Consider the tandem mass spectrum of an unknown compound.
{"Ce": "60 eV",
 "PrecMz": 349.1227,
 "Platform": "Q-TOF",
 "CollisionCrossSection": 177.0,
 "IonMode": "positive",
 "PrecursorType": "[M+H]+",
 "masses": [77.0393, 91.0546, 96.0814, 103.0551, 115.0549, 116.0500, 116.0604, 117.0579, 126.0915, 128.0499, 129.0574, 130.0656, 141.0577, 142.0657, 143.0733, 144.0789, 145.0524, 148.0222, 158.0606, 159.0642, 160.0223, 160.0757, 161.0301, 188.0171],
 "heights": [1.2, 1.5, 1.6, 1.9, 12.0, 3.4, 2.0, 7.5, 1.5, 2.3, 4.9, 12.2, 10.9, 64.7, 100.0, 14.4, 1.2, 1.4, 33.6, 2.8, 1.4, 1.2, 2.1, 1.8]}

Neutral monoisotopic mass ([M+H]+): 349.1227 - 1.0073 = 348.1154 Da
Accurate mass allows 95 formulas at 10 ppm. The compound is C17H20N2O4S (+3.0 ppm, 9 rings plus double bonds).
MS2 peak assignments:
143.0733 C10H9N+, loss of C7H12NO4S
142.0657 C10H8N+, loss of C7H13NO4S
130.0656 C9H8N+, loss of C8H13NO4S
129.0574 C9H7N+, loss of C8H14NO4S
The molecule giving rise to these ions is CCC1C(C(=O)O)CCN1S(=O)(=O)c1c(C)ccc2ncccc12 (C17H20N2O4S).
